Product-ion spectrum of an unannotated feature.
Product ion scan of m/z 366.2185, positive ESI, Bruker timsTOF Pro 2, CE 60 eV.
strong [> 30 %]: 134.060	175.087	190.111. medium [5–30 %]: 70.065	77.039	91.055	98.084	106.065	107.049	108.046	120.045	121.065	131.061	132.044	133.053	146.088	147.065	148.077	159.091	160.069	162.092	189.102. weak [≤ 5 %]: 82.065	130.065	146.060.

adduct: [M+H]+
neutral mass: 365.2103
precursor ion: C22H28N3O2+
fragments: 190.111 C11H14N2O+, 175.087 C10H11N2O+, 162.092 C10H12NO+, 134.060 C8H8NO+, 70.065 C4H8N+
diagnostic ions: 77.039 = phenyl
formula: C22H27N3O2
rdbe: 11
groups: amide, methoxy, tertiary amine, aniline nitrogen, benzene ring, piperazine
smiles: COc1ccccc1N1CCN(CC(=O)N2CCc3ccccc3C2)CC1
